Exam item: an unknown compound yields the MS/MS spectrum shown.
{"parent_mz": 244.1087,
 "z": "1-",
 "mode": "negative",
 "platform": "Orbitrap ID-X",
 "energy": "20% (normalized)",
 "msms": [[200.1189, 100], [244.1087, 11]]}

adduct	[M-H]-
neutral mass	245.1164
precursor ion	C13H14N3O2-
fragments	200.1189 C12H14N3-
neutral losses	CO2 (carbon dioxide) to 200.1189
formula	C13H15N3O2
rdbe	8
groups	carboxylic acid, pyridine, pyrazole
smiles	CC(C)n1ncc2c(C(=O)O)cc(C3CC3)nc21
